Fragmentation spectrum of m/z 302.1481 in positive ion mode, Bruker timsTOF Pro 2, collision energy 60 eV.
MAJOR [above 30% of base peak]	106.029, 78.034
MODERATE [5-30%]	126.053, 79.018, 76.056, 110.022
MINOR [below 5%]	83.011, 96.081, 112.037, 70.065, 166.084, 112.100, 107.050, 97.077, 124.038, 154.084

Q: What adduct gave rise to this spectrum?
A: [M+H]+
Q: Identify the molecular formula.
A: C14H18F3N3O
Q: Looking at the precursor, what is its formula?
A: C14H19F3N3O+
Q: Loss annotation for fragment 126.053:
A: C10H12N2O
Q: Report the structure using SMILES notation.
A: CC1(C)CN(CC(F)(F)F)CCN1Cc1ccc(C#N)o1
